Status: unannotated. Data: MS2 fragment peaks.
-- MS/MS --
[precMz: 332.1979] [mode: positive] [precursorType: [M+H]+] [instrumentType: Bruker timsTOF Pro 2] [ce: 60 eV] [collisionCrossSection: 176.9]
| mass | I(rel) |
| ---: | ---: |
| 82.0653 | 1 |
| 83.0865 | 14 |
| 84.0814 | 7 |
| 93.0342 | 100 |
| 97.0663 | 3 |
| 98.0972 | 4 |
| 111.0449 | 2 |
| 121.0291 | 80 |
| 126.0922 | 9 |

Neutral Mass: 331.1896
Diagnostic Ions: 84.0814 = tetrahydropyridinium (piperidine type)
Formula: C18H25N3O3
Smiles: C1CC(C)CCN1C(=O)N1CCN(C(=O)c2cccc(O)c2)CC1
